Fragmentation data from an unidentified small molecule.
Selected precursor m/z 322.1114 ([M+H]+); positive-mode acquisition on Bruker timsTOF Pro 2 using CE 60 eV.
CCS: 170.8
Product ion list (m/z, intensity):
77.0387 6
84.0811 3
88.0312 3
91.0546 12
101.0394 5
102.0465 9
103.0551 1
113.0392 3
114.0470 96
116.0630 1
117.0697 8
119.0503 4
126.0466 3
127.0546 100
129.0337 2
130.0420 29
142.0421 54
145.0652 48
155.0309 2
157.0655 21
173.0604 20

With [M+H]+ as the ion type, we get M = 322.1114 - 1.0073 = 321.1041.
Mass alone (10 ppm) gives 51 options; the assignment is C16H19NO4S, error +2.0 ppm, RDBE 8.
With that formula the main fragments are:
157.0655 C11H9O+, loss of C5H11NO3S
145.0652 C10H9O+, loss of C6H11NO3S
142.0421 C10H6O+, loss of C6H14NO3S
127.0546 C10H7+, loss of C6H13NO4S
126.0466 C10H6+, loss of C6H14NO4S
117.0697 C9H9+, loss of C7H11NO4S
114.0470 C9H6+, loss of C7H14NO4S
84.0811 C5H10N+, loss of C11H10O4S
77.0387 C6H5+, loss of C10H15NO4S; phenyl
Which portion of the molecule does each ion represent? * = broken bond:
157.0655 *c1ccc(OC)c2ccccc12
145.0652 *Oc1ccc(*)c2ccccc12
142.0421 *Oc1ccc(*)c2ccccc12
127.0546 *c1ccc(*)c2ccccc12
The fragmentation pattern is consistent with COc1ccc(S(=O)(=O)NCC2CCCO2)c2ccccc12, formula C16H19NO4S.
